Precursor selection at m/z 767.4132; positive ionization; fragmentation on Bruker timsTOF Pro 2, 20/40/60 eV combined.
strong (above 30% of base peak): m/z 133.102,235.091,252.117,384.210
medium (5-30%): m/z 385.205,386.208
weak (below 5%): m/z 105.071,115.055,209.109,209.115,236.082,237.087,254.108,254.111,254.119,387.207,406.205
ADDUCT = [2M+H]+
NEUTRAL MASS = 383.2031
FORMULA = C22H29N3OS
PRECURSOR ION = C44H59N6O2S2+
FRAGMENTS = 384.210 C22H30N3OS+; 252.117 C12H18N3OS+; 235.091 C12H15N2OS+; 133.102 C10H13+
SMILES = Cc1ccc(C(C)NC(=O)N2CCC(c3nc4c(s3)CCC4)CC2)cc1C
